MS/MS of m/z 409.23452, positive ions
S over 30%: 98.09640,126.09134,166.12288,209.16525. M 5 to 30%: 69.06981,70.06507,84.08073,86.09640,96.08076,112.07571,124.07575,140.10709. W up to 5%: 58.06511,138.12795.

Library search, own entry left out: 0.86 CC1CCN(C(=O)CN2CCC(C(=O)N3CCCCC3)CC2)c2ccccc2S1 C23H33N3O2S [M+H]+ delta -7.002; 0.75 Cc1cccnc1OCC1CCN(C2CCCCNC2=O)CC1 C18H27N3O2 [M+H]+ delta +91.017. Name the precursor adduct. [M+H]+. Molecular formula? C22H28N6O2. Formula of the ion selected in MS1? C22H29N6O2+. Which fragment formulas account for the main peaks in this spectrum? 209.16525 C12H21N2O+, 166.12288 C10H16NO+, 126.09134 C7H12NO+, 112.07571 C6H10NO+, 98.09640 C6H12N+. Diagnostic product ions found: 84.08073 = tetrahydropyridinium (piperidine type). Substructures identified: amide; tertiary amine; benzene ring; piperidine; pyrimidine. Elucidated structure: Cn1c(=O)c2ccccc2n2c(CN3CCC(C(=O)N4CCCCC4)CC3)nnc12. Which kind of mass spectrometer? Orbitrap ID-X. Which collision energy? NCE 60%.
